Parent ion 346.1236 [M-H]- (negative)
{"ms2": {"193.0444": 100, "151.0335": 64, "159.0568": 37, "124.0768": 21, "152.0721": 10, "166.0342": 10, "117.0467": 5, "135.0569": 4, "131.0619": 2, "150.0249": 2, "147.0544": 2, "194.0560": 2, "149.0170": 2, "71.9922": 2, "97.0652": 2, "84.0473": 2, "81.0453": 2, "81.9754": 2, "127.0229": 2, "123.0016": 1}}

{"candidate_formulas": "C17H21N3O3S (+1.5 ppm), C16H23ClFNO4 (+2.6 ppm), C11H22N7O2PS (+4.5 ppm), C12H25ClF2N3O2P (-9.3 ppm); 71 CHNOPSFCl formulas within 10 ppm", "formula": "C17H21N3O3S", "fragments": "193.0444 C9H9N2OS-; 166.0342 C8H8NOS-; 152.0721 C8H10NO2-; 151.0335 C7H7N2S-; 124.0768 C7H10NO-", "smiles": "Cc1cc(-c2csc(NC(=O)CCCNC(=O)C3CC3)n2)c(C)o1", "instrument": "Bruker timsTOF Pro 2", "collision_energy": "40 eV", "ccs": "187.1"}
